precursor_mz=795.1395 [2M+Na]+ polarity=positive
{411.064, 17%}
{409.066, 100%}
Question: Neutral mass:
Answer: 386.0759
Question: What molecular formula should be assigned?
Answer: C19H18N2O3S2
Question: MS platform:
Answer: Bruker timsTOF Pro 2
Question: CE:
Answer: 60 eV
Question: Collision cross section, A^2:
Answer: 270.9
